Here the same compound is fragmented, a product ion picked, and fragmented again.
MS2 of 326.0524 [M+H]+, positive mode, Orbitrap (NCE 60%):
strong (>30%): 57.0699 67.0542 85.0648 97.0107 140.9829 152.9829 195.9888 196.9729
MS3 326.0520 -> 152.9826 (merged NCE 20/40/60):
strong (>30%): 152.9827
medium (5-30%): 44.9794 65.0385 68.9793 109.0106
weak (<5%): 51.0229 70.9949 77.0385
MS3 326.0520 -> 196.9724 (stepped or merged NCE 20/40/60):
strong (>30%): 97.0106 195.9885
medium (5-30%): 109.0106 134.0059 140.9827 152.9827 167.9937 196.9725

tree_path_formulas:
C14H16NO4S2+ -(C7H11NO4)-> C7H5S2+
C14H16NO4S2+ -(C6H11NO2)-> C8H5O2S2+
Deduce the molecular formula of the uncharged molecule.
C14H15NO4S2
Please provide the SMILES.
O=C(O)c1sc2ccsc2c1CNC(=O)C1CCCCO1
